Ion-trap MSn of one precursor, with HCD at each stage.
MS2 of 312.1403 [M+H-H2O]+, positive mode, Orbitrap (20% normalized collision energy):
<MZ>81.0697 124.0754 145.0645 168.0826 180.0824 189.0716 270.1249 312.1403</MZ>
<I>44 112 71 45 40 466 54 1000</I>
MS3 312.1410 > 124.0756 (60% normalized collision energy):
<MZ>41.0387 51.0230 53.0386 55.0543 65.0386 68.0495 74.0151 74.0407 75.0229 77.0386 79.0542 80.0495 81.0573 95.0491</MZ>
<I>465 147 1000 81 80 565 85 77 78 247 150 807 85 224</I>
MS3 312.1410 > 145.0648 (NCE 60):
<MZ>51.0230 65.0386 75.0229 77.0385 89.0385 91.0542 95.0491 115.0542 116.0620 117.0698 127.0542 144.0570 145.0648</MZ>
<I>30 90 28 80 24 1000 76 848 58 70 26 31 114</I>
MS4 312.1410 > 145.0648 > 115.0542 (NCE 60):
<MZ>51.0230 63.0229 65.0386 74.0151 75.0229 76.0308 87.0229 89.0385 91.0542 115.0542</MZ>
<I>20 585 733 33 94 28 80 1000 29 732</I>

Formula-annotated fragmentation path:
C17H19BNO4+ -(C10H9BO3)-> C7H10NO+
C17H19BNO4+ -(C7H10BNO3)-> C10H9O+ -(CH2O)-> C9H7+
Formula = C17H20BNO5
Smiles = O=C(NC(Cc1coc2ccccc12)B(O)O)C1CC2CCC1O2
